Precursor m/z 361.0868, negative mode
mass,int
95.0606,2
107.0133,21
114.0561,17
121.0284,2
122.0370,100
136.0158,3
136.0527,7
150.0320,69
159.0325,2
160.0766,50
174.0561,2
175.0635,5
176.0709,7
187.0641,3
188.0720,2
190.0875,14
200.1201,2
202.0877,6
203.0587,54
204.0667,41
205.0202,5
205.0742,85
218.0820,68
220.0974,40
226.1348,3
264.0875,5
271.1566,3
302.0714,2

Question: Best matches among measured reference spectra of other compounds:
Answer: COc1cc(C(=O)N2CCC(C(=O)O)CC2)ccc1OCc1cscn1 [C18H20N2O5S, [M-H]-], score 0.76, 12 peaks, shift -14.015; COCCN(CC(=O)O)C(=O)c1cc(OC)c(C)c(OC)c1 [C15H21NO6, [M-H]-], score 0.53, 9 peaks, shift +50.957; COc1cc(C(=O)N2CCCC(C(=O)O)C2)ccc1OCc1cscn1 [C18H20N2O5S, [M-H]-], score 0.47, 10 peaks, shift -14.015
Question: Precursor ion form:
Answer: [M-H]-
Question: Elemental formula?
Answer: C17H18N2O5S
Question: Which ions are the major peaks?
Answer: 220.0974 C12H14NO3-; 218.0820 C12H12NO3-; 205.0742 C11H11NO3-; 204.0667 C11H10NO3-; 203.0587 C11H9NO3-; 160.0766 C10H10NO-; 150.0320 C8H6O3-; 122.0370 C7H6O2-
Question: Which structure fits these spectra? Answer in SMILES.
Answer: COc1cc(C(=O)N2CCCC2C(=O)O)ccc1OCc1cscn1
Question: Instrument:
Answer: Bruker timsTOF Pro 2
Question: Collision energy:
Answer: 40 eV
Question: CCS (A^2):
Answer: 176.8
